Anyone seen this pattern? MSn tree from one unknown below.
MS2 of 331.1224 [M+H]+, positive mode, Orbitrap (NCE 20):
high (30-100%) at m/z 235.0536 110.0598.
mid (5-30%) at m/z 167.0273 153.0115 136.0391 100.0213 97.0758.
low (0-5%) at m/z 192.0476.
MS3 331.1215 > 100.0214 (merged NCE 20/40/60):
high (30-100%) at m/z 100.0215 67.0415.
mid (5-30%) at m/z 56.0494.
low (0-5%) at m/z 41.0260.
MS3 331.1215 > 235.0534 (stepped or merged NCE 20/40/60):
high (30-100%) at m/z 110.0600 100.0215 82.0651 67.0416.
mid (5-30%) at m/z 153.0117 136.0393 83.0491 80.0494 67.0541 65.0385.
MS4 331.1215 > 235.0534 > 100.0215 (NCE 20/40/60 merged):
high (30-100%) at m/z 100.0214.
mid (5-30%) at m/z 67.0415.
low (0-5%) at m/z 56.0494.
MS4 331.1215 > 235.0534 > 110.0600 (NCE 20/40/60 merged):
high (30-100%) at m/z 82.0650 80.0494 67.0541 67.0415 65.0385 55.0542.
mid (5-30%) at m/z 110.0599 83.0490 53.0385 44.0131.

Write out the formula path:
C16H19N4O2S+ -(C12H13N3O2)-> C4H6NS+
C16H19N4O2S+ -(C5H8N2)-> C11H11N2O2S+ -(C7H5NO2)-> C4H6NS+
C16H19N4O2S+ -(C5H8N2)-> C11H11N2O2S+ -(C5H3NOS)-> C6H8NO+
Question: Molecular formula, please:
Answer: C16H18N4O2S
Question: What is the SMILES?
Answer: Cc1cc(C)n(C(CNC(=O)Nc2cccs2)c2ccco2)n1
